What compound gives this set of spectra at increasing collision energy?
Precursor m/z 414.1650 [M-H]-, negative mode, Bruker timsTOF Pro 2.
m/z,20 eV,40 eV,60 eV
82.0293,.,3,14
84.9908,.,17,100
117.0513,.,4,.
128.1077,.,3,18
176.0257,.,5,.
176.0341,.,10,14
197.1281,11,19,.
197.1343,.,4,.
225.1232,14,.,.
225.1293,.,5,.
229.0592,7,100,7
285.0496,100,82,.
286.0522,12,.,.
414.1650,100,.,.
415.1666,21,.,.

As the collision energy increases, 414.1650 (C19H23F3N3O4-) gives way to 84.9908 (CF3O-) as the dominant ion.
FORMULA	C19H24F3N3O4
SMILES	CCC1CN(C(=O)NC2CCN(c3cccc(OC(F)(F)F)c3)C2=O)CC(C)O1
